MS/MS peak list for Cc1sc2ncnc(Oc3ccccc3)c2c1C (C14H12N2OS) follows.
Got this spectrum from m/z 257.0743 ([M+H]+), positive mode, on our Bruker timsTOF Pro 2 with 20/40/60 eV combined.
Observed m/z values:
257.0751,999 = C14H13N2OS+
181.0436,29 = C8H9N2OS+
156.0290,31
154.0328,530
126.0377,251
109.0109,21
104.0498,75
99.0265,105
93.0573,88
92.0496,87
82.0654,24
77.0386,187 = C6H5+
65.0387,39 = C5H5+
CCS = 157.8
